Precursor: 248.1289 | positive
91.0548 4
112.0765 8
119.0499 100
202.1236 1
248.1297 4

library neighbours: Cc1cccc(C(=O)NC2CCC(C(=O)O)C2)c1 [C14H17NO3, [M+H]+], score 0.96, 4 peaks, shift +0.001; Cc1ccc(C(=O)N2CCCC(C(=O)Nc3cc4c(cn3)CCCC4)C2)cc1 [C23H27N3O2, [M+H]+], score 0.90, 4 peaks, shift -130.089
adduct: [M+H]+
formula: C14H17NO3
precursor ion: C14H18NO3+
rdbe: 7
groups: carboxylic acid; amide; benzene ring
smiles: Cc1ccc(C(=O)NC2CCC(C(=O)O)C2)cc1
name: 3-(4-methylbenzamido)cyclopentane-1-carboxylic acid
instrument: Bruker timsTOF Pro 2
collision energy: 20 eV
ccs: 156.4
